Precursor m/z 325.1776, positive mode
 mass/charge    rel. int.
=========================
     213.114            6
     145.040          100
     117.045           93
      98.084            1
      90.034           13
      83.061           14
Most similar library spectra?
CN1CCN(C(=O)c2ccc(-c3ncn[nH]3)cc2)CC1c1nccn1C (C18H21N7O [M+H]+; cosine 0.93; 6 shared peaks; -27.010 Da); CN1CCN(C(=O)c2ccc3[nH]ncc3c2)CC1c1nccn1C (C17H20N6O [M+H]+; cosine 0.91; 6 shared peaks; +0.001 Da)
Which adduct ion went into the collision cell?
[M+H]+
Assigned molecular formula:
C17H20N6O
Structure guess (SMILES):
CN1CCN(C(=O)c2ccc3[nH]cnc3c2)CC1c1nccn1C
MS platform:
Bruker timsTOF Pro 2
Which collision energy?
60 eV
Collision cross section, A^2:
177.1
